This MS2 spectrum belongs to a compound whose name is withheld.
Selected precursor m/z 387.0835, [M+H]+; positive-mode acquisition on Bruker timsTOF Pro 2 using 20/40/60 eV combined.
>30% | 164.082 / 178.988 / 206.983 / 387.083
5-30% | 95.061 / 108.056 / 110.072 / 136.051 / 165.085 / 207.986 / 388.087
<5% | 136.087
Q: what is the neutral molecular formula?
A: C16H14ClF3N4O2
Q: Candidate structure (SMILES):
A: Cn1cc(N2CCC(NC(=O)c3ccc(C(F)(F)F)cc3Cl)C2=O)cn1
Q: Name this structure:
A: 2-chloro-N-[1-(1-methyl-1H-pyrazol-4-yl)-2-oxopyrrolidin-3-yl]-4-(trifluoromethyl)benzamide
